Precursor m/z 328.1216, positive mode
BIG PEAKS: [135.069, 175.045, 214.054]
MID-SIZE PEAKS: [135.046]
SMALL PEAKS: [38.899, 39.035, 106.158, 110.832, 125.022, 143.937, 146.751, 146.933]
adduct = [M+H]+
neutral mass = 327.1140
formula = C15H21NO5S
fragments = 135.046 C5H11O2S+
rdbe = 6
groups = carboxylic acid; sulfonamide; benzene ring
smiles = O=C(O)c1cccc(CNS(=O)(=O)CCC2CCOCC2)c1
instrument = Bruker timsTOF Pro 2
collision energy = 40 eV
ccs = 260.1
